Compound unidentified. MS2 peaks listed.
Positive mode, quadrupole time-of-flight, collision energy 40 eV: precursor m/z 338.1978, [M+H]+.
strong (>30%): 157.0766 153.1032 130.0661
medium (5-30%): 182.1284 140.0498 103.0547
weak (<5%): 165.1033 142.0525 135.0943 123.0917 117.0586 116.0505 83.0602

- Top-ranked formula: C19H23N5O
- SMILES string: Cn1nccc1C1OCCC1CNCc1c[nH]nc1-c1ccccc1
